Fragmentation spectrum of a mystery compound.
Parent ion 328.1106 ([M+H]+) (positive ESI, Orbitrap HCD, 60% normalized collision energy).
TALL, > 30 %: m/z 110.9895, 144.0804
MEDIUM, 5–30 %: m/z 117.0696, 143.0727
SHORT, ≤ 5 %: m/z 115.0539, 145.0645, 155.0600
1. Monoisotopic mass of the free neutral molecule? 327.1041
2. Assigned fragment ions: 144.0804 C10H10N+; 143.0727 C10H9N+; 110.9895 C5H3OS+
3. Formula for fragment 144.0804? C10H10N+
4. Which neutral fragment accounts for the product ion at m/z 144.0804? C7H8N2O2S
5. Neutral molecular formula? C17H17N3O2S
6. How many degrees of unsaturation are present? 11
7. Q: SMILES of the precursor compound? O=C(CNC(=O)c1cccs1)NCCc1c[nH]c2ccccc12
